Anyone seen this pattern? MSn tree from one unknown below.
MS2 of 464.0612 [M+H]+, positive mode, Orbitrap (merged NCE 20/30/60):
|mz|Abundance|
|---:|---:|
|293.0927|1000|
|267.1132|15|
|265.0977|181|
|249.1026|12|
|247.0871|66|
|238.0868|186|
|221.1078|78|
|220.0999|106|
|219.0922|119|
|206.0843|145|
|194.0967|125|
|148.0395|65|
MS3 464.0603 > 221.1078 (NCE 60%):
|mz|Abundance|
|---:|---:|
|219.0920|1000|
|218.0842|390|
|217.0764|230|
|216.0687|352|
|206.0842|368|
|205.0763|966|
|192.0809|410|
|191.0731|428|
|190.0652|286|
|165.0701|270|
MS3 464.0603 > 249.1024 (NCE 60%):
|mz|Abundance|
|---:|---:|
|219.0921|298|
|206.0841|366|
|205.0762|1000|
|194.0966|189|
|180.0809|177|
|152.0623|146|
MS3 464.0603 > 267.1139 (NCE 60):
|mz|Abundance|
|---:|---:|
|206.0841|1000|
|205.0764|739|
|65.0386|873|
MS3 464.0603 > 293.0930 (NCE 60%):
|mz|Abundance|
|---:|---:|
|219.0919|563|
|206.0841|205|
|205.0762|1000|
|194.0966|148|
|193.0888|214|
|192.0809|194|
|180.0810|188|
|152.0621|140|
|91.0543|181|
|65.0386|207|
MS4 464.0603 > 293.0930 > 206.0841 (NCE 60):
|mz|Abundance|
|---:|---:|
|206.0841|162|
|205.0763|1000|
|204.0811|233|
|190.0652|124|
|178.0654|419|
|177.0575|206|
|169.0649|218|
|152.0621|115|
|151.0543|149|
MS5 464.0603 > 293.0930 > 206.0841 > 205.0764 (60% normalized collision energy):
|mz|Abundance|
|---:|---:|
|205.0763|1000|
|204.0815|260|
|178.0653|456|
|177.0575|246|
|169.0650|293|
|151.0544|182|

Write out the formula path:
C23H19BrN3O3+ -(C8H6BrNO3)-> C15H13N2+
C23H19BrN3O3+ -(C7H6BrNO2)-> C16H13N2O+
C23H19BrN3O3+ -(C7H4BrNO)-> C16H15N2O2+
C23H19BrN3O3+ -(C6H6BrN)-> C17H13N2O3+ -(C3H3O3)-> C14H10N2+ -(H)-> C14H9N2+
Top-ranked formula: C23H18BrN3O3
Please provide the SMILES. c1(C)cc(C=C(C#N)C(=O)Nc2cccc(Br)c2)c(C)n1-c1ccc(C(=O)O)cc1
